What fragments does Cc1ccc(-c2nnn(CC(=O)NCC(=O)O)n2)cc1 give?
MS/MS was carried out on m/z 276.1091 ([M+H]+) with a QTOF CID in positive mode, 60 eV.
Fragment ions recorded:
132.0799[0.07]; 132.0691[0.02]; 131.0601[0.03]; 118.0654[1.00]; 117.0567[0.12]; 116.0489[0.17]; 104.0625[0.11]; 103.0537[0.09]; 102.0347[0.02]; 91.0544[0.87] (C7H7+); 89.0390[0.04] (C7H5+); 78.0463[0.07] (C6H6+); 77.0385[0.09] (C6H5+); 65.0390[0.03]
Ion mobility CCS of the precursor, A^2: 168.3
